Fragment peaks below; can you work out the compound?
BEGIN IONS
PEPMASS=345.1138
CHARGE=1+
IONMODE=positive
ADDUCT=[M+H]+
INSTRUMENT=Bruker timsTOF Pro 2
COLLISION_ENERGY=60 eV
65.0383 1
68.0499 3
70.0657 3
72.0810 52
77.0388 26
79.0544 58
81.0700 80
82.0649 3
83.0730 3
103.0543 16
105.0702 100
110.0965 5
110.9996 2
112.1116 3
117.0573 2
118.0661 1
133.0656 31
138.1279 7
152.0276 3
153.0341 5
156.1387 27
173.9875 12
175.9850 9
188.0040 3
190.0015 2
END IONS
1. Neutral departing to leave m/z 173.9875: C9H17NO2
2. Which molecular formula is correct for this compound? C16H22Cl2N2O2
3. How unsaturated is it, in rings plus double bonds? 6
4. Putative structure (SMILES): CC(C(=O)Nc1cc(Cl)ccc1Cl)N(C)CC1CCCC1O
